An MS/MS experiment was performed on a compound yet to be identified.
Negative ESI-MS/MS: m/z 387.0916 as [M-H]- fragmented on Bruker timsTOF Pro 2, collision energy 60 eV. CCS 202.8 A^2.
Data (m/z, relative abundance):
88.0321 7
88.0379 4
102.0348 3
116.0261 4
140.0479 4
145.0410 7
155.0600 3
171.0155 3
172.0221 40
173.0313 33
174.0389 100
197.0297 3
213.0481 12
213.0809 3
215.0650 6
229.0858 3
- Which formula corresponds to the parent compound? C21H16N4O2S
- Which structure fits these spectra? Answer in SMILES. Cc1nc(-c2ccc3c(c2)CCN3C(=O)c2n[nH]c(=O)c3ccccc23)cs1
- Putative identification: 4-[5-(2-methyl-1,3-thiazol-4-yl)-2,3-dihydro-1H-indole-1-carbonyl]-1,2-dihydrophthalazin-1-one
